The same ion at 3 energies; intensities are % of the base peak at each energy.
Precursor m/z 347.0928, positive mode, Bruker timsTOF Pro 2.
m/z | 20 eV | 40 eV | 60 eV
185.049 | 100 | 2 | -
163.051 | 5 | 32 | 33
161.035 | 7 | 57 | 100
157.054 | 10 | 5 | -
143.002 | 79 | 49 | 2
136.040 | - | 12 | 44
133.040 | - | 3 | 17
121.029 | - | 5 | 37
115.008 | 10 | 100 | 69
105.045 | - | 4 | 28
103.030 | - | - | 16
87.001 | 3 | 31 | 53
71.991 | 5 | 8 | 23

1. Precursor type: [M+H]+
2. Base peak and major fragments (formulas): 163.051 C8H7N2O2+; 161.035 C8H5N2O2+; 133.040 C7H5N2O+; 115.008 C2H3N4S+; 87.001 C2H3N2S+
3. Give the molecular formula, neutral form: C14H14N6O3S
4. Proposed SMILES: CC(C)n1nnnc1SCc1nc(-c2ccc3c(c2)OCO3)no1
5. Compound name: 5-({[3-(1,3-dioxaindan-5-yl)-1,2,4-oxadiazol-5-yl]methyl}sulfanyl)-1-(propan-2-yl)-1H-1,2,3,4-tetrazole
